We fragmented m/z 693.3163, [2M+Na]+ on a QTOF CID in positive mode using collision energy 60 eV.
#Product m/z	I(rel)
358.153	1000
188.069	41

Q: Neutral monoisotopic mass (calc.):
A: 335.1634
Q: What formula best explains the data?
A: C20H21N3O2
Q: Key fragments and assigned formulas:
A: 358.153 C20H21N3NaO2+, 188.069 C9H11NNaO2+
Q: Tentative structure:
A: O=C(Nc1ccc(-c2ccccc2)cn1)C1CCCN1C(=O)C1CC1
Q: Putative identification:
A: 1-cyclopropanecarbonyl-N-(5-phenylpyridin-2-yl)pyrrolidine-2-carboxamide
